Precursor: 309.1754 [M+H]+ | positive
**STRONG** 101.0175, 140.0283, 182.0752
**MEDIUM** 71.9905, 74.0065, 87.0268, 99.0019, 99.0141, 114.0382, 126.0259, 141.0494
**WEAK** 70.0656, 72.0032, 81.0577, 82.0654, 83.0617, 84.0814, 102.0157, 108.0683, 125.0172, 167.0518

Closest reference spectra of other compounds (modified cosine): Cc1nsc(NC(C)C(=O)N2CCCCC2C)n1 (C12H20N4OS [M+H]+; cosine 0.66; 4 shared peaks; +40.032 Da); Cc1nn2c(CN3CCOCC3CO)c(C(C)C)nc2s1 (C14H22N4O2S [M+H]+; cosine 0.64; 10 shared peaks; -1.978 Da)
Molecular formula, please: C15H24N4OS
Ion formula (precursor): C15H25N4OS+
Interpreted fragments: 182.0752 C8H12N3S+, 140.0283 C5H6N3S+, 84.0814 C5H10N+
Rings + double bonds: 6
Can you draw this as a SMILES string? Cc1nn2c(CNC3(C)CCOCC3)c(C(C)C)nc2s1
Substance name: 4-methyl-N-{[2-methyl-6-(propan-2-yl)imidazo[2,1-b][1,3,4]thiadiazol-5-yl]methyl}oxan-4-amine
Which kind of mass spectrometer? Bruker timsTOF Pro 2
Energy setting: 60 eV
CCS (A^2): 177.8
